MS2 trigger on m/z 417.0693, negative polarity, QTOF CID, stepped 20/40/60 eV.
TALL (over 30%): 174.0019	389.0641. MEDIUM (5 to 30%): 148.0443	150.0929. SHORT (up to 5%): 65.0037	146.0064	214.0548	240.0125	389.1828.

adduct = [M-H]-
candidate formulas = C16H26ClF2O2PS2 (-0.6 ppm), C18H18N4O4S2 (-0.9 ppm), C17H14N4O9 (+1.2 ppm), C11H20F5N2O5PS (+3.6 ppm); 280 CHNOPSFCl formulas within 10 ppm
formula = C18H18N4O4S2
rdbe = 12
groups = amide; sulfonamide; benzene ring; piperidine; furan
smiles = O=C(Nc1ccc(-c2csnn2)cc1)c1ccc(S(=O)(=O)N2CCCCC2)o1
name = 5-(piperidine-1-sulfonyl)-N-[4-(1,2,3-thiadiazol-4-yl)phenyl]furan-2-carboxamide
